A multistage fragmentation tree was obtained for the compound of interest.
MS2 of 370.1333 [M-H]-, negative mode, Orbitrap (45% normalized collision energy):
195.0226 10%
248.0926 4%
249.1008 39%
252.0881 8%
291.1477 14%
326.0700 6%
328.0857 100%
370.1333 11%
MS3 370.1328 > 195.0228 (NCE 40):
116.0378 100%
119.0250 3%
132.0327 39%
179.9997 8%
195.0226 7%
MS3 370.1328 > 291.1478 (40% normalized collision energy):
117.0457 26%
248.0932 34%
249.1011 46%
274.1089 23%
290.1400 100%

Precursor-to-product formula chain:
C18H20N5O2S- -(CH3O2S)-> C17H17N5-
{"formula": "C18H21N5O2S", "smiles": "Cc1ncc(-c2ccnc(Nc3ccc(S(C)(=O)=O)cc3)n2)n1C(C)C"}
